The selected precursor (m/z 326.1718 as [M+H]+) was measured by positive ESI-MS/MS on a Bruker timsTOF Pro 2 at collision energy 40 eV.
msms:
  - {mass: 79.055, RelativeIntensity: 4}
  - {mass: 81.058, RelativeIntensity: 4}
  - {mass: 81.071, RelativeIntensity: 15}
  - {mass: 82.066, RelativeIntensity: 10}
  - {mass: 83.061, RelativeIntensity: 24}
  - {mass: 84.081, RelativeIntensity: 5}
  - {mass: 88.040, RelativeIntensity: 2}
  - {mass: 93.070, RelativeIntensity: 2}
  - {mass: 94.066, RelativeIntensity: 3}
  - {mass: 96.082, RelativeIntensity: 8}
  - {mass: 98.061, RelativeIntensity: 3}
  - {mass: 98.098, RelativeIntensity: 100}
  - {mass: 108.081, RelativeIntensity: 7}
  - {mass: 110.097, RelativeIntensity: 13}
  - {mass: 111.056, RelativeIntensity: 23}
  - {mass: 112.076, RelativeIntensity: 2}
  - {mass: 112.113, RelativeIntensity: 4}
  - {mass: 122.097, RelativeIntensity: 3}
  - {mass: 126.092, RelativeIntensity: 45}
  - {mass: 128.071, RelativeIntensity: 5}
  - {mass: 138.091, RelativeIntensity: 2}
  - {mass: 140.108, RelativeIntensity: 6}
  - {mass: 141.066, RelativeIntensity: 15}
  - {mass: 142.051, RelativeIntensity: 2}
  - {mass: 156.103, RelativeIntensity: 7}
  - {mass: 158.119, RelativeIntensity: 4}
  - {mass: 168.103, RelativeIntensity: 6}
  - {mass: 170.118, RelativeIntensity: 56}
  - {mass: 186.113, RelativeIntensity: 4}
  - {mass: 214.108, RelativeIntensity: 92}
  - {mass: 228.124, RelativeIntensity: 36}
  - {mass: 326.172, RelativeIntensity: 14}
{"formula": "C15H23N3O5", "smiles": "C1OCC2OC(C)(C)CN(C(=O)COCc3nc(CC)no3)C12"}
